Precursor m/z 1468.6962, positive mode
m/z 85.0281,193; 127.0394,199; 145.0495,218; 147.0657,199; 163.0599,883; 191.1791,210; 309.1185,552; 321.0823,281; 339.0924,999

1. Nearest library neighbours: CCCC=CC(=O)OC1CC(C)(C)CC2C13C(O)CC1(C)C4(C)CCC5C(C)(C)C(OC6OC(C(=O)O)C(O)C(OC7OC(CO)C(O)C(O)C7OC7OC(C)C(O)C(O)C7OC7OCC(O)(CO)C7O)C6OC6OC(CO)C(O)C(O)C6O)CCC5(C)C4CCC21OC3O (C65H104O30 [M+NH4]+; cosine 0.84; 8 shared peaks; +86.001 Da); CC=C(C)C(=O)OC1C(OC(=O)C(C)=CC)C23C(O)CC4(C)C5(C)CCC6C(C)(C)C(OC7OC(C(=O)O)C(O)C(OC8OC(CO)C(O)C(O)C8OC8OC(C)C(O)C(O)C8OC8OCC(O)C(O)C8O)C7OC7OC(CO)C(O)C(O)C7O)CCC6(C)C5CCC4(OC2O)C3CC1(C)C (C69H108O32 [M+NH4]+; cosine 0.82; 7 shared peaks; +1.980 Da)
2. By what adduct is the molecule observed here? [M+NH4]+
3. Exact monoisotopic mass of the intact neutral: 1450.6616
4. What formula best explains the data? C68H106O33
5. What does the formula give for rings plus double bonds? 16
6. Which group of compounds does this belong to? Lipids and lipid-like molecules > Prenol lipids > Terpene glycosides
7. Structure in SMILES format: CC(=O)OC1C(OC(=O)C(C)=CC)C(C)(C)CC2C13C(O)OC21CCC2C4(C)CCC(OC5OC(C(=O)O)C(O)C(OC6OC(CO)C(O)C(O)C6OC6OC(C)C(O)C(O)C6OC6OCC(O)C(O)C6O)C5OC5OC(CO)C(O)C(O)C5O)C(C)(C)C4CCC2(C)C1(C)CC3OC(C)=O
8. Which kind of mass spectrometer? Orbitrap ID-X
9. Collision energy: stepped or merged NCE 15/20/60
